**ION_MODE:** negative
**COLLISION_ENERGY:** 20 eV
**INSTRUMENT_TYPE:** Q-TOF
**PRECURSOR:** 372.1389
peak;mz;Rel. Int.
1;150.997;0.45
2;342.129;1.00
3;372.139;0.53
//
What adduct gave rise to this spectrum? [M-H]-. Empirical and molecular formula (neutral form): C19H23N3O3S. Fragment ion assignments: 342.129 C18H20N3O2S-, 150.997 C6H3N2OS-. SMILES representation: O=C(Nc1nc2c(s1)COCC2)N1CCOC(CCc2ccccc2)C1.
